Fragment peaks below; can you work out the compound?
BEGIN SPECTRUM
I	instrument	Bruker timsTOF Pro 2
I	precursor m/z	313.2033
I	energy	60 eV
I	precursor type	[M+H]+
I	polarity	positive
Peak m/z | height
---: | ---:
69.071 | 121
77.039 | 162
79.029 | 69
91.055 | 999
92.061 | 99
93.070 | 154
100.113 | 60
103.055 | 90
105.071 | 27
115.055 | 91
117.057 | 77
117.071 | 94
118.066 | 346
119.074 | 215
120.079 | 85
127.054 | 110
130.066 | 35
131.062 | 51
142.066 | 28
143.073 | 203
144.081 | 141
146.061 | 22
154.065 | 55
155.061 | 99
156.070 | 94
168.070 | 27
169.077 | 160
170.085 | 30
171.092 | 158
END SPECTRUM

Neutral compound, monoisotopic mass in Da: 312.1950
Composition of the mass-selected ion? C18H25N4O+
Annotate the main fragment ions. 119.074 C8H9N+; 118.066 C8H8N+; 91.055 C7H7+
State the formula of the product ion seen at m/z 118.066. C8H8N+
What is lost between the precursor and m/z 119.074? C10H16N3O
Diagnostic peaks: 91.055 = benzyl/tropylium; 77.039 = phenyl
Suggest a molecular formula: C18H24N4O
How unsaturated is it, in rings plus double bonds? 9
Functional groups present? urea; benzene ring; pyrazole
Assigned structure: CN(CC1CCC1)C(=O)NCc1ccc(Cn2cccn2)cc1
